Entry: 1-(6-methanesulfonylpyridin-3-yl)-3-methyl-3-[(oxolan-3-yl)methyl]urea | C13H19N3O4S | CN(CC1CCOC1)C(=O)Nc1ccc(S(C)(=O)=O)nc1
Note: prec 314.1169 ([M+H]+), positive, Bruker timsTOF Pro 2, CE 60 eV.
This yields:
strong: 108.032 [C5H4N2O+]	119.024 [C6H3N2O+]	136.027 | medium: 76.019 [C5H2N+]	80.038 [C4H4N2+]	91.029 [C5H3N2+]	137.035	199.018 [C7H7N2O3S+] | weak: 83.050 [C5H7O+]
